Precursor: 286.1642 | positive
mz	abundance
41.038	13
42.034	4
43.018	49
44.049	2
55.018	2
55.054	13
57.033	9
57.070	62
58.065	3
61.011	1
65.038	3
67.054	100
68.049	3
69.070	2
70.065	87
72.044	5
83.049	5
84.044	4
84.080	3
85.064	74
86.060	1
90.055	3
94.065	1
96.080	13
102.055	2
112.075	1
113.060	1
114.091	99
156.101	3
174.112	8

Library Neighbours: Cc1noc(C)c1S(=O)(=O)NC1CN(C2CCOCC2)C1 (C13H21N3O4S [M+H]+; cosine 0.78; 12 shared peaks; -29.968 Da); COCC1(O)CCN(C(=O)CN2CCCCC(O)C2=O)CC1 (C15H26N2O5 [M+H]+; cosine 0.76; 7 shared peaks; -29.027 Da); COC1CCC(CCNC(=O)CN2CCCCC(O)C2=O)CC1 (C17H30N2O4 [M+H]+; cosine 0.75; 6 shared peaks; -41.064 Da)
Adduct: [M+H]+
Candidate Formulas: C9H24ClN5O3 (+0.5 ppm), C8H24N5O4P (+1.2 ppm), C12H25F2NO2S (-1.7 ppm), C14H23NO5 (-2.5 ppm), C10H19F4N5 (-2.6 ppm); 6 CHNOPSFCl formulas within 5 ppm
Formula: C14H23NO5
Fragments: 114.091 C6H12NO+; 85.064 C5H9O+; 70.065 C4H8N+; 67.054 C5H7+; 57.070 C4H9+
Smiles: O=C(O)CCN(CC1CCCO1)C(=O)C1CCCOC1
Name: 3-[1-(oxan-3-yl)-N-[(oxolan-2-yl)methyl]formamido]propanoic acid
Instrument: Orbitrap ID-X
Collision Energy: NCE 60%
